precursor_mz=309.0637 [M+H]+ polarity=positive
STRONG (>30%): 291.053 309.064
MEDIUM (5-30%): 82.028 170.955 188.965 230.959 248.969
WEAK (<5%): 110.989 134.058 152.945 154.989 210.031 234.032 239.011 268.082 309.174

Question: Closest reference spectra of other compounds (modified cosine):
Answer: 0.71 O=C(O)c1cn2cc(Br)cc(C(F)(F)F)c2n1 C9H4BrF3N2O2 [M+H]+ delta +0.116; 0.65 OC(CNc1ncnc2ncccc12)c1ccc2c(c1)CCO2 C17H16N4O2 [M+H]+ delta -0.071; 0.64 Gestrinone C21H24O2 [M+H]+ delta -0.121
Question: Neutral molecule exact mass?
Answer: 308.0564
Question: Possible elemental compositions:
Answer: C14H13ClN2O4 (+0.1 ppm), C11H15F2N2O2PS (+1.4 ppm), C8H13F4N2O4P (+4.9 ppm); 37 CHNOPSFCl formulas within 5 ppm
Question: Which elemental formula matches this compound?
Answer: C14H13ClN2O4
Question: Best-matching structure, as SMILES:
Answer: CC(=O)c1cc(Cl)ccc1Oc1cc(=O)n(C)c(=O)n1C
Question: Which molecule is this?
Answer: 6-(2-acetyl-4-chlorophenoxy)-1,3-dimethyl-2,4(1H,3H)-pyrimidinedione
Question: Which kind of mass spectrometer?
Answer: Orbitrap ID-X
Question: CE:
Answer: NCE 20
